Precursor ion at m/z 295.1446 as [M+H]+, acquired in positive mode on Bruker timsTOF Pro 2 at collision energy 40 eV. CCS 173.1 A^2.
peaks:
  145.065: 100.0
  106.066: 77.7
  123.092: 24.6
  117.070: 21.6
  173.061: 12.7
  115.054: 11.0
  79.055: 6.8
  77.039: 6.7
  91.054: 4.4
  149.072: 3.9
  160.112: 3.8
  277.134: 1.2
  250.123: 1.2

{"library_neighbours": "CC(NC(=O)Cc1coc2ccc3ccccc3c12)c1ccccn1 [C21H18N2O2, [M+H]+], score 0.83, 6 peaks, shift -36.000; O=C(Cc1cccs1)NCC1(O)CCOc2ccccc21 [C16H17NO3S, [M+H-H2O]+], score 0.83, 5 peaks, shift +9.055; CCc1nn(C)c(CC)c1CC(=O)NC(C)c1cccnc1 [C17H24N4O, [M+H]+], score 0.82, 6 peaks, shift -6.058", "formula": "C18H18N2O2", "fragments": "173.061 C11H9O2+; 145.065 C10H9O+; 123.092 C7H11N2+; 117.070 C9H9+; 106.066 C7H8N+", "diagnostic_ions": "77.039 = phenyl", "groups": "amide, benzene ring, pyridine, furan", "smiles": "Cc1ccnc(CNC(=O)Cc2coc3cc(C)ccc23)c1"}
